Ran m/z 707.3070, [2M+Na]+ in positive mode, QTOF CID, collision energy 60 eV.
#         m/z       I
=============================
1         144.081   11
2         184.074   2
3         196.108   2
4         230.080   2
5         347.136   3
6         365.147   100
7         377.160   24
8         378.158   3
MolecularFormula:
C19H22N2O4
Label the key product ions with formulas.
365.147 C19H22N2NaO4+; 144.081 C10H10N+
Groups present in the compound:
amide, alcohol, benzene ring
Assigned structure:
c1cc(OC(C)C(=O)Nc2cccc(C)c2)cc(C(=O)NCCO)c1
